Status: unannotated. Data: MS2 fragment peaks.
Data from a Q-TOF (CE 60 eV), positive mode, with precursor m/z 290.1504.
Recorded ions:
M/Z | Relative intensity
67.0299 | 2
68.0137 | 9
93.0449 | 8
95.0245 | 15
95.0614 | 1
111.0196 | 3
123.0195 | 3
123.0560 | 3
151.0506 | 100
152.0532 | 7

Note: [M+H]+ assumed; M = 290.1504 - 1.0073 = 289.1431 Da.
My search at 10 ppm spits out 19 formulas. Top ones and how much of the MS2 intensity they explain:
C8H19N9OS -0.7 ppm, 96%
C15H19N3O3 +1.7 ppm, 95%
C10H20ClN7O +4.6 ppm, 95%
C9H20N7O2P +5.2 ppm, 95%
Result: C15H19N3O3 (+1.7 ppm, RDBE 8). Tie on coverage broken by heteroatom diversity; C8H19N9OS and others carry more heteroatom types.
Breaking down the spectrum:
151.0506 C7H7N2O2+, loss of C8H13NO
123.0195 C5H3N2O2+, loss of C10H17NO
95.0245 C4H3N2O+, loss of C11H17NO2
93.0449 C5H5N2+, loss of C10H15NO3
68.0137 C3H2NO+, loss of C12H18N2O2
Assign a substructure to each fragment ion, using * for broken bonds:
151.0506 *C(=O)c1cc2n(n1)CCCO2
So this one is 4-{5H,6H,7H-pyrazolo[3,2-b][1,3]oxazine-2-carbonyl}-10-oxa-4-azatricyclo[5.2.1.0,2,6]decane, C15H19N3O3, with SMILES O=C(c1cc2n(n1)CCCO2)N1CC2C3CCC(O3)C2C1.
